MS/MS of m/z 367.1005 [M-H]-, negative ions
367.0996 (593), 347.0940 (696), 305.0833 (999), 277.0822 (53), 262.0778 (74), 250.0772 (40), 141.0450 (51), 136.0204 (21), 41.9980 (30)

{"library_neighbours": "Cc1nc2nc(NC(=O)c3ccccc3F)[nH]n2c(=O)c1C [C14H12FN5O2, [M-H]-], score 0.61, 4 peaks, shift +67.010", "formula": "C19H14F2N4O2", "diagnostic_ions": "41.9980 = cyanate", "groups": "amide; benzene ring; indole; aryl fluoride", "smiles": "Cc1nnc(-c2cc3ccccc3n2CC(=O)Nc2ccc(F)cc2F)o1", "instrument": "Orbitrap ID-X", "collision_energy": "NCE 20"}
